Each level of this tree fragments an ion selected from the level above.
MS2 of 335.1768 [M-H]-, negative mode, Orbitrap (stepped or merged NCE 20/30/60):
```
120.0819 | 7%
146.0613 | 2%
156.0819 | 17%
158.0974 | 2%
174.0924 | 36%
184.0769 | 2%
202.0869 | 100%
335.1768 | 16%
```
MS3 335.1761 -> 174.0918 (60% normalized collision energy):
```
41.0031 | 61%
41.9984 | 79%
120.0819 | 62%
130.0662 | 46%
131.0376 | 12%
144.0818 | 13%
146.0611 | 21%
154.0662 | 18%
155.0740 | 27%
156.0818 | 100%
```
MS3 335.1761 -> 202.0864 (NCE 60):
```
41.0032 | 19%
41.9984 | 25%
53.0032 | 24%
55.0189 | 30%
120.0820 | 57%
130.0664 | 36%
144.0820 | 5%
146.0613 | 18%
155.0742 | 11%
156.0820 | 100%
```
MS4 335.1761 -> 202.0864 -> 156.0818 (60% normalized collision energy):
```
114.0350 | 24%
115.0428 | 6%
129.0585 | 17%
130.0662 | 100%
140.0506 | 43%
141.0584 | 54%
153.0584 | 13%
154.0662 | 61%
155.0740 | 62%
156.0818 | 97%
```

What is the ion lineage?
C21H23N2O2- -(C10H11NO)-> C11H12NO-
C21H23N2O2- -(C9H11N)-> C12H12NO2- -(CH2O2)-> C11H10N-
Question: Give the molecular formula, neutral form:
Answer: C21H24N2O2
Question: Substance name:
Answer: N,1-bis(2,4-dimethylphenyl)-5-oxopyrrolidine-3-carboxamide
Question: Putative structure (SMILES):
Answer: Cc1ccc(NC(=O)C2CC(=O)N(c3ccc(C)cc3C)C2)c(C)c1
